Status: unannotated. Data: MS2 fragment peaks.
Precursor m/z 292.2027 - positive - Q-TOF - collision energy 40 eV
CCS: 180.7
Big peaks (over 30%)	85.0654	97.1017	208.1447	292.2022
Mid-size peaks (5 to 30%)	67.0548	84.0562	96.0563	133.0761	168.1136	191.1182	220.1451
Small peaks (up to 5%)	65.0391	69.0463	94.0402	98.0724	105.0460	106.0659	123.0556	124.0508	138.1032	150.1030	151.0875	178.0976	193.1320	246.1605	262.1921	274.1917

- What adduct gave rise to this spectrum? [M+H]+
- Calc. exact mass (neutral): 291.1947
- What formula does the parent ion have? C16H26N3O2+
- What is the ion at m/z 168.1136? C8H14N3O+
- What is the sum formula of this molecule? C16H25N3O2
- Degree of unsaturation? 6
- Please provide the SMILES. CC1CCCC(C(=O)Nc2cnn(CC3CCCO3)c2)C1
- Molecule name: 3-methyl-N-{1-[(oxolan-2-yl)methyl]-1H-pyrazol-4-yl}cyclohexane-1-carboxamide
